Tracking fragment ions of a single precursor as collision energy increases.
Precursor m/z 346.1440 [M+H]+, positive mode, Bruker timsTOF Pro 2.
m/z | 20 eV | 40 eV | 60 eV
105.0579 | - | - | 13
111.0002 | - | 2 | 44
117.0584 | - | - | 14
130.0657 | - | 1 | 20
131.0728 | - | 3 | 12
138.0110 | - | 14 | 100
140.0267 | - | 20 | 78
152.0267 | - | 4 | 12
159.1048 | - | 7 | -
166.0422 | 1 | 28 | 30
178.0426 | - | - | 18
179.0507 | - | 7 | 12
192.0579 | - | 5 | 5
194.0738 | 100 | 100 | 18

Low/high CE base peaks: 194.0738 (C11H13ClN+) / 138.0110 (C7H5ClN+).
{"formula": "C17H20ClN5O", "name": "3-amino-N-[1-(4-chlorophenyl)piperidin-4-yl]-N-methylpyrazine-2-carboxamide", "smiles": "CN(C(=O)c1nccnc1N)C1CCN(c2ccc(Cl)cc2)CC1"}
